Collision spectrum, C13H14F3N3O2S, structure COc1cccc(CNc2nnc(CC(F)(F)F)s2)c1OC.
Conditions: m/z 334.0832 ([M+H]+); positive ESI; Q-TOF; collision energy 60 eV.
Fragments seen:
65.039 5, 77.039 7, 78.046 5, 79.053 2, 91.054 62, 105.034 3, 106.041 3, 135.044 100, 136.052 85
CCS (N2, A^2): 170.4
